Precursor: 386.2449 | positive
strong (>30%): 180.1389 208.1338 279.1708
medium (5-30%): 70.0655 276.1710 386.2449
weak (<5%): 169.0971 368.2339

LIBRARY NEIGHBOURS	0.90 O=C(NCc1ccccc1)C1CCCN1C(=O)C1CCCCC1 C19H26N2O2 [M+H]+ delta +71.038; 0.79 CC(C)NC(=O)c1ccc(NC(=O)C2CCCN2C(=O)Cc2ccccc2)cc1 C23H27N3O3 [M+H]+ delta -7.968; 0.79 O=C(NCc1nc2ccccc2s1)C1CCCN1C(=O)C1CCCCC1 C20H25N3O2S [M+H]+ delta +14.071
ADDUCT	[M+H]+
NEUTRAL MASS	385.2365
FORMULA	C22H31N3O3
FRAGMENTS	279.1708 C15H23N2O3+; 276.1710 C15H22N3O2+; 208.1338 C12H18NO2+; 180.1389 C11H18NO+; 70.0655 C4H8N+
GROUPS	amide; benzene ring; pyrrolidine
SMILES	c1ccc(N(C)C(=O)CCNC(=O)C2CCCN2C(=O)C2CCCCC2)cc1
INSTRUMENT	Bruker timsTOF Pro 2
COLLISION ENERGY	20 eV
CCS	200.3
